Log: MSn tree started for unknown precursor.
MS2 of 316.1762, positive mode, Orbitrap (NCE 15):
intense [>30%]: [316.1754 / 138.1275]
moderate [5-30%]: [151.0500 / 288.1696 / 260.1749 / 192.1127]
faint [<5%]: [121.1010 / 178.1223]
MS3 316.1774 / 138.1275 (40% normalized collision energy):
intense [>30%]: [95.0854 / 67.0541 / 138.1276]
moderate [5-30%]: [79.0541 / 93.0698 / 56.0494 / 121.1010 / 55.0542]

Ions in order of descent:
C16H22N5O2+, minus C7H6N4O2 gives C9H16N+
Which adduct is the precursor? [M+H]+
So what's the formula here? C16H21N5O2
Proposed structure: Cc1cn2nnc(C(=O)N3CCCC3C3CCCC3)c2c(=O)[nH]1
